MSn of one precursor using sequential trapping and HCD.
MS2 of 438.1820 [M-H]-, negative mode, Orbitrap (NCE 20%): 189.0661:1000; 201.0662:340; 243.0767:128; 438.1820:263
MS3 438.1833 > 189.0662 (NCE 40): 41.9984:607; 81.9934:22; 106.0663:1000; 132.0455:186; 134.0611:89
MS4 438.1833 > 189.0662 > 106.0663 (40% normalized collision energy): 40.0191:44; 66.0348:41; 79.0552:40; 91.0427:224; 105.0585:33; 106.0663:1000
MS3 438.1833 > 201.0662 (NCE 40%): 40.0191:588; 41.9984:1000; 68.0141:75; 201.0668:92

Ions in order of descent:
C27H24N3O3- -(C17H15NO)-> C10H9N2O2- -(C3HNO2)-> C7H8N-
C27H24N3O3- -(C16H15NO)-> C11H9N2O2-
Empirical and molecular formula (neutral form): C27H25N3O3. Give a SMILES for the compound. Cc1cccc(N2C(=O)NC(CCC(=O)N3Cc4ccccc4-c4ccccc4C3)C2=O)c1.
